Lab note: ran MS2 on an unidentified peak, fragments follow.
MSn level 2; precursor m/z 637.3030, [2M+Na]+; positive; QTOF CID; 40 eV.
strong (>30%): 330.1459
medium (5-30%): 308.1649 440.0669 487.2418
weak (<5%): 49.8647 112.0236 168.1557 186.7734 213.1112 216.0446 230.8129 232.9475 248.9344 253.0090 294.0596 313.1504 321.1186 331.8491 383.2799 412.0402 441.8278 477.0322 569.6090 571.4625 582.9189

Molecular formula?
C20H21NO2
Write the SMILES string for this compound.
O=C(NCC1(c2ccccc2)CC1)C1CCc2cccc(O)c21
